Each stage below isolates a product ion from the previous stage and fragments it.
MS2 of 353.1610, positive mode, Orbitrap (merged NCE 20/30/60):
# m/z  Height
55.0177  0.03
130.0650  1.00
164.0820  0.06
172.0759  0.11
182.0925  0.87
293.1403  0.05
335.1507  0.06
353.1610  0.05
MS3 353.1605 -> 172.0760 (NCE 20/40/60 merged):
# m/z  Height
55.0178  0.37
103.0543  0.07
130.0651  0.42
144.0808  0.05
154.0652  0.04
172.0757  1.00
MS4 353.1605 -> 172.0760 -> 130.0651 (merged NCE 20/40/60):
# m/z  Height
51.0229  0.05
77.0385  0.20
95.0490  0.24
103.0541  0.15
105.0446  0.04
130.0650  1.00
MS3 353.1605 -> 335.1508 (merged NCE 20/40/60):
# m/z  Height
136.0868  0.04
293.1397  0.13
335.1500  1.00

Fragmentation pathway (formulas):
C19H21N4O3+ -(C8H11N3O2)-> C11H10NO+ -(C2H2O)-> C9H8N+
C19H21N4O3+ -(H2O)-> C19H19N4O2+
1. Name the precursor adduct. [M+H]+
2. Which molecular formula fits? C19H20N4O3
3. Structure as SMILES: CC1Cn2nc(C(=O)O)cc2CN1C(=O)CCc1c[nH]c2ccccc12
